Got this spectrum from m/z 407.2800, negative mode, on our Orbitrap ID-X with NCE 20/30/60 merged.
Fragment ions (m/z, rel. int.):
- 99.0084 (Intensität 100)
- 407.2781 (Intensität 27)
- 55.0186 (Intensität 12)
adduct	[M-H]-
neutral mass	408.2876
formula	C24H40O5
fragments	99.0084 C4H3O3-, 55.0186 C3H3O-
class	Prenol lipids / Diterpenoids
smiles	OC1CCC2(C)C(CCC(C)CCOC(=O)CCC(=O)O)C(=C)CCC2C1(C)C
